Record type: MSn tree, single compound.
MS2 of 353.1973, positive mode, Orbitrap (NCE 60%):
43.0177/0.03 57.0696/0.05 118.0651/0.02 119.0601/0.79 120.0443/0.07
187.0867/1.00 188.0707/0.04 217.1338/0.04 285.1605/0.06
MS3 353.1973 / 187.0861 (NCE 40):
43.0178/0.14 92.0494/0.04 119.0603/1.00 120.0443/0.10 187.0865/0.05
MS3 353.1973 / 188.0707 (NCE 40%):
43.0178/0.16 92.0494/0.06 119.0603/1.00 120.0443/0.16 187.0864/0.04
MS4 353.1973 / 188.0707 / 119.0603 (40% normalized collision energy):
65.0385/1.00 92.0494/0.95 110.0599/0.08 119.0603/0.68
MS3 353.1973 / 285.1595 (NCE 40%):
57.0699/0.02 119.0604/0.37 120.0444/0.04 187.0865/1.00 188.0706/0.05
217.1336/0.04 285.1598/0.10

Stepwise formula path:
C20H25N4O2+, minus C9H14N2O gives C11H11N2O+
C20H25N4O2+, minus C3H4N2 gives C17H21N2O2+
Ionization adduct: [M+H]+. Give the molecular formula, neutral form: C20H24N4O2. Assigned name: 3,3-DIMETHYL-N-(4-{5-METHYL-4-[(1H-PYRAZOL-1-YL)METHYL]-1,3-OXAZOL-2-YL}PHENYL)BUTANAMIDE. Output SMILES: Cc1oc(-c2ccc(NC(=O)CC(C)(C)C)cc2)nc1Cn1cccn1.
